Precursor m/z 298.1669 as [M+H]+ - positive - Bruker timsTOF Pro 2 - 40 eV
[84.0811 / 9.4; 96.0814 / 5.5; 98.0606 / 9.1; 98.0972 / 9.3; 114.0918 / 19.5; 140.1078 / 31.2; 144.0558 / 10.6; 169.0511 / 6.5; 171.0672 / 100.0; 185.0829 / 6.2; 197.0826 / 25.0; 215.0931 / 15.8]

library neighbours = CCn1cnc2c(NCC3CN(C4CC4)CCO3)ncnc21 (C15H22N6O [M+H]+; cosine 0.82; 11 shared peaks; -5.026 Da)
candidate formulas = C16H19N5O (+2.2 ppm), C12H24FNO6 (+2.9 ppm), C12H27NO5S (-4.6 ppm), C11H19F4N5 (+6.6 ppm); 19 CHNOPSFCl formulas within 10 ppm
formula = C16H19N5O
fragments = 197.0826 C11H9N4+; 171.0672 C9H7N4+; 140.1078 C8H14NO+
smiles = N#Cc1c(NCC2CN(C3CC3)CCO2)nc2ccccn12
